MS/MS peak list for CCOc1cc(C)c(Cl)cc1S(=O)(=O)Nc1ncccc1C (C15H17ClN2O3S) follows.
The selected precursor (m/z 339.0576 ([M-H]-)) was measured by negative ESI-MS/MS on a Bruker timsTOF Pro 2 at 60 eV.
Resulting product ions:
minor (below 5%):
155.9983
intermediate (5-30%):
90.0345; 155.0122; 166.0107; 166.0654; 193.0762
dominant (above 30% of base peak):
105.0463; 107.0617; 141.0110; 166.0051
CCS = 174.5
